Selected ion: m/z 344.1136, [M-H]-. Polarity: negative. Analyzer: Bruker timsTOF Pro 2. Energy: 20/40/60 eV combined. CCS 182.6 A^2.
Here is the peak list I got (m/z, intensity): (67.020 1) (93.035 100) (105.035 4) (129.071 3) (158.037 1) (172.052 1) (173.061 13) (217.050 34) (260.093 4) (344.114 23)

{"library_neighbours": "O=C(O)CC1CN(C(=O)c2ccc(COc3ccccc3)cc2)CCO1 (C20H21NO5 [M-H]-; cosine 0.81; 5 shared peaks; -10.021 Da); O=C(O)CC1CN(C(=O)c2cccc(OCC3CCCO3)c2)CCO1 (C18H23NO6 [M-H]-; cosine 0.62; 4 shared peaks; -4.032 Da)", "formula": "C18H19NO6", "rdbe": "10", "groups": "carboxylic acid; amide; benzene ring; morpholine; furan", "smiles": "O=C(O)CC1CN(C(=O)c2occc2COc2ccccc2)CCO1"}
